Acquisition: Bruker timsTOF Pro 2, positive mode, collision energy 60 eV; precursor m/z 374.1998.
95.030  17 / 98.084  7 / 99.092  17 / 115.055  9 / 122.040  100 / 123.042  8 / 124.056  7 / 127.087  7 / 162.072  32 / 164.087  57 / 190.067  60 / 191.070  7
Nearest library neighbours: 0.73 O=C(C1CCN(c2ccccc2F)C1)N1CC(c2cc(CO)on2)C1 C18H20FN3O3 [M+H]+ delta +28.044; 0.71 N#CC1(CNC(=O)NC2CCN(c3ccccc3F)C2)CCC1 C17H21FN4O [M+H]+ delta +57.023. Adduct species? [M+H]+. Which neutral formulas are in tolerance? C19H24FN5O2 (+3.0 ppm), C12H32N5O4PS (+3.4 ppm), C18H28FNO6 (+6.6 ppm); 54 CHNOPSFCl formulas within 10 ppm. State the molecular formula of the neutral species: C19H24FN5O2. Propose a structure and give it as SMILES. c1ccc(N2CCC(C(=O)N3CCN(Cc4nc(C)no4)CC3)C2)c(F)c1.
